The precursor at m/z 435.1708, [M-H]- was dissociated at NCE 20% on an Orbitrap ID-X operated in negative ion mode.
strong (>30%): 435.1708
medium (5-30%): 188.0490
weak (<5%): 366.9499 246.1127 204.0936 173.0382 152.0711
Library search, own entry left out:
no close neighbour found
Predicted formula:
C20H28N4O5S
What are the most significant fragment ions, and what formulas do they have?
188.0490 C6H10N3O2S-; 152.0711 C8H10NO2-
Functional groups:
amide, methoxy, sulfonamide, benzene ring, piperidine, imidazole
Inferred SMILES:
COc1cc(NC(=O)C2CCN(S(=O)(=O)c3cn(C(C)C)cn3)CC2)cc(OC)c1
Which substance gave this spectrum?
N-(3,5-DIMETHOXYPHENYL)-1-{[1-(PROPAN-2-YL)-1H-IMIDAZOL-4-YL]SULFONYL}PIPERIDINE-4-CARBOXAMIDE
